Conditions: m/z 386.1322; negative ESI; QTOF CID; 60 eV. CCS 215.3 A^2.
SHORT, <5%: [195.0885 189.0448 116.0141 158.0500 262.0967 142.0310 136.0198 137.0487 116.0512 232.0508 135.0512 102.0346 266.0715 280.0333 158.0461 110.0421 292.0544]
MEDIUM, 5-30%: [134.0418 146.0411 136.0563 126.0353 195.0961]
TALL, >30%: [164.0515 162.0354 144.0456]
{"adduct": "[M-H]-", "neutral_mass": "387.1394", "precursor_ion": "C20H18F2N3O3-", "fragments": "164.0515 C9H7FNO-; 146.0411 C9H5FN-; 144.0456 C9H6NO-; 136.0563 C8H7FN-; 126.0353 C9H4N-", "formula": "C20H19F2N3O3", "rdbe": "12", "groups": "amide; lactam; aniline nitrogen; benzene ring; morpholine; aryl fluoride", "smiles": "O=C1CCc2cc(C(=O)Nc3cc(F)cc(N4CCOCC4)c3)c(F)cc2N1", "name": "7-fluoro-N-[3-fluoro-5-(morpholin-4-yl)phenyl]-2-oxo-1,2,3,4-tetrahydroquinoline-6-carboxamide"}
